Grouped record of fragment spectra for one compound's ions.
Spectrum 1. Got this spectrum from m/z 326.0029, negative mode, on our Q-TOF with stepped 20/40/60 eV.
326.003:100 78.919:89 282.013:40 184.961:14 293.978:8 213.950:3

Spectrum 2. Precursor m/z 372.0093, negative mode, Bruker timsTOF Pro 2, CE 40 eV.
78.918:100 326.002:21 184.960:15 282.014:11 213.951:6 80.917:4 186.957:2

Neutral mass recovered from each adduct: 327.0102 from 326.0029 as [M-H]-, 327.0111 from 372.0093 as [M+HCOO]-.
Question: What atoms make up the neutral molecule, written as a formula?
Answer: C13H14BrNO4
Question: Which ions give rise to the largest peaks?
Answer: from the [M-H]- precursor, 293.978 C12H9BrNO3-, 282.013 C12H13BrNO2-, 184.961 C7H6BrO-, 78.919 Br-
Question: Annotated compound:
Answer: 1-(4-bromo-2-methoxybenzoyl)pyrrolidine-3-carboxylic acid
Question: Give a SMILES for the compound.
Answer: COc1cc(Br)ccc1C(=O)N1CCC(C(=O)O)C1
